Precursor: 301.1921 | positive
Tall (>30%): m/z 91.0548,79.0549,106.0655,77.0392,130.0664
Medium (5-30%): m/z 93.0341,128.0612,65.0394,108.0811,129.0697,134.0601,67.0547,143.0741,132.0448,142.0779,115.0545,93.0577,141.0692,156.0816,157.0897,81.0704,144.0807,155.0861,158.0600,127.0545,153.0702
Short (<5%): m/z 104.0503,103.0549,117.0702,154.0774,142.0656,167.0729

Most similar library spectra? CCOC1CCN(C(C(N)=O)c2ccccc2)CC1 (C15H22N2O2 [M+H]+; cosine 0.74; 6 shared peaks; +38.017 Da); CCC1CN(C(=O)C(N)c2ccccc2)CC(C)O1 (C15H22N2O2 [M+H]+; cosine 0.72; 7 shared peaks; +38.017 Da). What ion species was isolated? [M+H]+. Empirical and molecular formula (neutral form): C18H24N2O2. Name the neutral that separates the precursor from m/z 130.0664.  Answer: C9H17NO2. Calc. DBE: 8. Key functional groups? amide; alcohol; tertiary amine; benzene ring; piperidine. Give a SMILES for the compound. C1CC(O)CCN1Cc1cccc(NC(=O)C2CC=CC2)c1. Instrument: Bruker timsTOF Pro 2. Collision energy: 60 eV.
